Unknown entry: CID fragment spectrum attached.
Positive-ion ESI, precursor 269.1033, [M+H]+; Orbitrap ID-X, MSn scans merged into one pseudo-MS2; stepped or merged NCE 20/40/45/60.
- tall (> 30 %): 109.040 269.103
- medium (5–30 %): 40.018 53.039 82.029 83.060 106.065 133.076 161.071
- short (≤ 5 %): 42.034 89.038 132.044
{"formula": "C14H12N4O2", "smiles": "Cc1[nH]ncc1C(=O)Nc1cccc(-c2cnco2)c1"}
